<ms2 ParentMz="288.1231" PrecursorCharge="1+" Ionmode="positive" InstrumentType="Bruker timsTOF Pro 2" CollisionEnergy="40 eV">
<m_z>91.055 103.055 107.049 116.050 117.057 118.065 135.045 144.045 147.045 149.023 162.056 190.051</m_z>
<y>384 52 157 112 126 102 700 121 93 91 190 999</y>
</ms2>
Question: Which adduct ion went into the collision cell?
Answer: [M+H]+
Question: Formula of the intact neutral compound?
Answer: C16H17NO4
Question: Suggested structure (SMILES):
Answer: C1(OC)CCCC1OC(=O)c1ccc(-c2cnco2)cc1
